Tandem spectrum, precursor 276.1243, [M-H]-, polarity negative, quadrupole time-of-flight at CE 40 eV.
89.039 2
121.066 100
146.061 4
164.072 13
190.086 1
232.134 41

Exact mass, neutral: 277.1314
Neutral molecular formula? C15H19NO4
Precursor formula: C15H18NO4-
What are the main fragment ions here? 232.134 C14H18NO2-, 164.072 C9H10NO2-, 121.066 C8H9O-
Deduced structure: COCc1ccc(C(=O)N2CCCC(C(=O)O)C2)cc1
